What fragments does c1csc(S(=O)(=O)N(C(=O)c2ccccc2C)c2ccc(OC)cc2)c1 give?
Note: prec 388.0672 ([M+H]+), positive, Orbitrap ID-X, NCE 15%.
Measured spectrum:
119.0492 26
204.0480 2
224.0834 5
240.1021 14
241.1098 100
388.0671 11
